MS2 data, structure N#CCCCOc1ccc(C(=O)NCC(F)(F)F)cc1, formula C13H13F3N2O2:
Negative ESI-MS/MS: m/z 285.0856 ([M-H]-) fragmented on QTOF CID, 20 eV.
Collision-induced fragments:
103.9955 5 C3F2NO-
118.0304 7 C7H4NO-
124.0014 4 C3HF3NO-
148.0406 4 C8H6NO2-
158.0252 4
160.0766 2 C10H10NO-
177.0237 2 C9H4FNO2-
178.0307 58 C9H5FNO2-
197.0294 11 C9H5F2NO2-
217.0351 13 C9H6F3NO2-
218.0437 2 C9H7F3NO2-
265.0795 26 C13H11F2N2O2-
285.0856 100 C13H12F3N2O2-
